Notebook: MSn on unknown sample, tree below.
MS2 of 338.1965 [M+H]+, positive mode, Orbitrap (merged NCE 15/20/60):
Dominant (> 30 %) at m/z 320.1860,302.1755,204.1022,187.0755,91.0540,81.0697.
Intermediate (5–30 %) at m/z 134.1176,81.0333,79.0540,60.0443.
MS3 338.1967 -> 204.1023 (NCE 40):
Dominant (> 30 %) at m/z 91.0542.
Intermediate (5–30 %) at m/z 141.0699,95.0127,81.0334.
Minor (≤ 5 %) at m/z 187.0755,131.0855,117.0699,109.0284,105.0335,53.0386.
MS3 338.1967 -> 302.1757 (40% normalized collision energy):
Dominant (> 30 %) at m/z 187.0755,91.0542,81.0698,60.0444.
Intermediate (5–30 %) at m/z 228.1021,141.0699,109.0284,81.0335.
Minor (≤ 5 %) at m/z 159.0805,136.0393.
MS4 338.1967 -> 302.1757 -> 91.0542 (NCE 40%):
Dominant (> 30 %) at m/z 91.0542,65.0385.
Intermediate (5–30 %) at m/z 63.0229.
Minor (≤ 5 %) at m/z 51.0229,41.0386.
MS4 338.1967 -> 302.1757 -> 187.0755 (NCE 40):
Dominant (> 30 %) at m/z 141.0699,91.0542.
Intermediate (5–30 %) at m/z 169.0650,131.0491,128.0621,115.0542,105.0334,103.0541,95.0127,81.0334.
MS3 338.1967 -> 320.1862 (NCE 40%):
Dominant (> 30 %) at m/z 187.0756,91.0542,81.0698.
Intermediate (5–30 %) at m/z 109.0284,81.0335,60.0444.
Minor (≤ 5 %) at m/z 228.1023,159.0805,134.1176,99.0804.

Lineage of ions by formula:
C18H28NO5+ -(C6H14O3)-> C12H14NO2+
C18H28NO5+ -(H4O2)-> C18H24NO3+ -(C11H17NO3)-> C7H7+
C18H28NO5+ -(H4O2)-> C18H24NO3+ -(C6H13NO)-> C12H11O2+
C18H28NO5+ -(H2O)-> C18H26NO4+
1. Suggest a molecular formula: C18H27NO5
2. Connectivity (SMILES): CC(C)(O)CC(CO)NC(=O)CC(O)CC(=O)Cc1ccccc1
